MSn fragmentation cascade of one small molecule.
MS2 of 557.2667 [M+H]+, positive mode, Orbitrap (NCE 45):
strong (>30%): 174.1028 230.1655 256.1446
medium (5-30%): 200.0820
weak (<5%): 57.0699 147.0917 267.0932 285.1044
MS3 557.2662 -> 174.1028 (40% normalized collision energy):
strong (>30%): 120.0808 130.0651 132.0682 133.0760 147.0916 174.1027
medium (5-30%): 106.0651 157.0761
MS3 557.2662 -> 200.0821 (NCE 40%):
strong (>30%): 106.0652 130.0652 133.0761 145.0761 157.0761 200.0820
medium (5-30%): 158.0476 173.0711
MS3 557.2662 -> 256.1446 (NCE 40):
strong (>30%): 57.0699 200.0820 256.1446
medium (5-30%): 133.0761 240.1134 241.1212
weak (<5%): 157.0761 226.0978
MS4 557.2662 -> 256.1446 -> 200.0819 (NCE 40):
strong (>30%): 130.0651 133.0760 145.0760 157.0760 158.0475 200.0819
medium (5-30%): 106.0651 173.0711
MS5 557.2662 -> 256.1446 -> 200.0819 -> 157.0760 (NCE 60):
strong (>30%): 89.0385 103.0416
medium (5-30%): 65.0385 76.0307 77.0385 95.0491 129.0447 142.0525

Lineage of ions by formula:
C31H34FN6O3+ -(C21H22FN3O3)-> C10H12N3+
C31H34FN6O3+ -(C20H24FN3O2)-> C11H10N3O+
C31H34FN6O3+ -(C16H16FN3O2)-> C15H18N3O+ -(C4H8)-> C11H10N3O+ -(CHNO)-> C10H9N2+
Formula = C31H33FN6O3
Name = Pexmetinib
Smiles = c1cc(-n2nc(C(C)(C)C)cc2NC(=O)NCc2cc(F)ccc2Oc2ccc3c(cnn3CCO)c2)ccc1C
